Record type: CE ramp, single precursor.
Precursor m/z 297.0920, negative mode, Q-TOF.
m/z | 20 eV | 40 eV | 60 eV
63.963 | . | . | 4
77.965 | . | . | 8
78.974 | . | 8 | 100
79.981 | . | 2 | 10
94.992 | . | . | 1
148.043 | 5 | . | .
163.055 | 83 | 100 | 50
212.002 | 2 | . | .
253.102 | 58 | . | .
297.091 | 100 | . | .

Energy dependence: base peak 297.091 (C13H17N2O4S-) at low CE -> 78.974 (HNO2S-) at high CE.
Adduct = [M-H]-
Fragments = 253.102 C12H17N2O2S-, 163.055 C5H11N2O2S-, 79.981 H2NO2S-, 78.974 HNO2S-
Formula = C13H18N2O4S
Smiles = CC1CCN(S(=O)(=O)NCc2ccc(C(=O)O)cc2)C1
